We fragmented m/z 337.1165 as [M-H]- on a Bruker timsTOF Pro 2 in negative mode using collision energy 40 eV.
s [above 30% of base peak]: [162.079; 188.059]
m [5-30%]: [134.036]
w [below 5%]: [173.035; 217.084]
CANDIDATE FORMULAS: C15H14N8O2 (-0.6 ppm), C17H17F3N2O2 (-1.3 ppm), C9H19ClF4N6O (-2.1 ppm), C10H14F4N8O (+3.3 ppm); 69 CHNOPSFCl formulas within 10 ppm
FORMULA: C15H14N8O2
SMILES: Cn1ccnc1-c1cc(NC(=O)Cn2nc3ccccn3c2=O)[nH]n1
